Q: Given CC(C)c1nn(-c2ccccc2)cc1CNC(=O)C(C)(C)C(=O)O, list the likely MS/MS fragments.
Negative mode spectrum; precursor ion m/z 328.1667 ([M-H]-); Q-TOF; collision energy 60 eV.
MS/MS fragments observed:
86.0613 999
92.0501 253
116.0493 66
117.0458 31
143.0604 69
CCS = 188.7
